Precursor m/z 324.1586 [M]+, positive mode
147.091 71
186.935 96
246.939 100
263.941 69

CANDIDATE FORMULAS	C18H20N4O2 (+1.6 ppm), C10H21F5N4O2 (+2.1 ppm), C18H28OS2 (+3.1 ppm), C15H24ClF3N2 (+3.5 ppm); 17 CHNOPSFCl formulas within 5 ppm
FORMULA	C18H20N4O2
SMILES	O=C(c1cnc(-c2ccccn2)nc1)N(CC1CCOC1)C1CC1
INSTRUMENT	Orbitrap ID-X
COLLISION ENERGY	merged NCE 20/60
